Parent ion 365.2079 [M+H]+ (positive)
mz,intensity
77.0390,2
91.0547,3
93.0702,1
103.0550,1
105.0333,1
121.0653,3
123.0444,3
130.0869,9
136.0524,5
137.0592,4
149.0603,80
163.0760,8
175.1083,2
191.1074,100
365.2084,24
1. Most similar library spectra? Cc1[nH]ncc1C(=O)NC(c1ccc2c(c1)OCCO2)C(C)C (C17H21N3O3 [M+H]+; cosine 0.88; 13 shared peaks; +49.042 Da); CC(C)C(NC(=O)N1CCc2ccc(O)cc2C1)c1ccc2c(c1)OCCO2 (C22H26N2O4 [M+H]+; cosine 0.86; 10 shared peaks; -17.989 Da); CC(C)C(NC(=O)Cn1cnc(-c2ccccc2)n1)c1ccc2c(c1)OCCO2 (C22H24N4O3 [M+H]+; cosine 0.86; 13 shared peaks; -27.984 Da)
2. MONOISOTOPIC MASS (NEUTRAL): 364.1998
3. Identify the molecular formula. C19H28N2O5
4. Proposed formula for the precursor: C19H29N2O5+
5. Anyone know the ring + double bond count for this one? 7
6. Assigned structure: CC(C)C(NC(=O)CN1CC(O)CC1CO)c1ccc2c(c1)OCCO2
7. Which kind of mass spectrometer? Bruker timsTOF Pro 2
8. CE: stepped 20/40/60 eV
9. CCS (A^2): 191.9
